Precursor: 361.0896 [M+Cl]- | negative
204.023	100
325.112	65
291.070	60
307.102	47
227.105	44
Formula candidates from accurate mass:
C17H18N4OS (+0.2 ppm), C12H22O10 (-3.4 ppm), C15H23N2O2PS (-4.9 ppm), C14H24F2O2S2 (+5.0 ppm); 27 CHNOPSFCl formulas within 5 ppm
Q: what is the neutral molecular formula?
C17H18N4OS
Identify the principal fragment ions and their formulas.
325.112 C17H17N4OS-, 291.070 C16H11N4S-, 204.023 C9H6N3OS-
What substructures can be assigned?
amide, aniline nitrogen, benzene ring, thiophene, pyrazole
Annotation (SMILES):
Cc1sc(-c2ccn[nH]2)cc1NC(=O)c1cccc(N(C)C)c1
Compound:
3-(DIMETHYLAMINO)-N-[2-METHYL-5-(1H-PYRAZOL-5-YL)THIOPHEN-3-YL]BENZAMIDE
Which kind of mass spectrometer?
Orbitrap ID-X
Collision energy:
NCE 60%
